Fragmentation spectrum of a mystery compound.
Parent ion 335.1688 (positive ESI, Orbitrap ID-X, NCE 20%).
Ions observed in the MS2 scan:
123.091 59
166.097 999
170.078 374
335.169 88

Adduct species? [M+H]+. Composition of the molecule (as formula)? C14H21F3N4O2. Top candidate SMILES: Cc1cc(CC(C)NC(=O)N2CCC(O)(C(F)(F)F)CC2)n[nH]1.
